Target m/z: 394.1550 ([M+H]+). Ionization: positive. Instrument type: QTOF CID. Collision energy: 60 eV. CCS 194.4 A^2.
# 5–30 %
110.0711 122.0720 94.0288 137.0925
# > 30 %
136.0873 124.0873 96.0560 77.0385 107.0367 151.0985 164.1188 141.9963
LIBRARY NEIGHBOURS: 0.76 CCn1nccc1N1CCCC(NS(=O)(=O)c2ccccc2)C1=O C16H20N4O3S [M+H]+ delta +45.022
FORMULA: C17H23N5O4S
GROUPS: lactam, sulfonamide, pyridine, pyrazole
NAME: 6-ethoxy-N-[1-(1-ethyl-1H-pyrazol-5-yl)-2-oxopiperidin-3-yl]pyridine-3-sulfonamide
SMILES: CCOc1ccc(S(=O)(=O)NC2CCCN(c3ccnn3CC)C2=O)cn1
